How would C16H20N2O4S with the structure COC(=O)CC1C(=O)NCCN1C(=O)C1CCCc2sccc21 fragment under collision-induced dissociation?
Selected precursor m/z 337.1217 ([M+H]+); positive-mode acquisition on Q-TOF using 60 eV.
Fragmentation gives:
strong (>30%): 137.043
medium (5-30%): 91.054 93.070 97.010 99.056 103.055 135.026 139.037
weak (<5%): 71.060 77.038 109.009 122.018
